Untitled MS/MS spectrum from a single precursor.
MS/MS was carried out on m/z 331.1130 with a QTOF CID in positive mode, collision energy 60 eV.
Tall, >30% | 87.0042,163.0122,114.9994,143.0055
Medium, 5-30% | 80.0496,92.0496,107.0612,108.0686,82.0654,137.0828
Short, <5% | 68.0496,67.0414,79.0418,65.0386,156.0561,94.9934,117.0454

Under [M+H]+, neutral M equals 331.1130 - 1.0073 = 330.1057 Da.
Of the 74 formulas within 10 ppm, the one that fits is C12H13F3N6O2 (+1.6 ppm, RDBE 8).
Main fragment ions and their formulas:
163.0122 C5H2F3N2O+, loss of C7H12N4O
143.0055 C5HF2N2O+, loss of C7H13FN4O
82.0654 C5H8N+, loss of C7H6F3N5O2
80.0496 C5H6N+, loss of C7H8F3N5O2
68.0496 C4H6N+, loss of C8H8F3N5O2
67.0414 C4H5N+, loss of C8H9F3N5O2
65.0386 C5H5+, loss of C7H9F3N6O2
Cleavage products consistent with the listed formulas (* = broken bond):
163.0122 *C(=O)c1cc(C(F)(F)F)n[nH]1
The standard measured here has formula C12H13F3N6O2 and structure COC1CN(C(=O)c2cc(C(F)(F)F)n[nH]2)CC1c1c[nH]nn1.
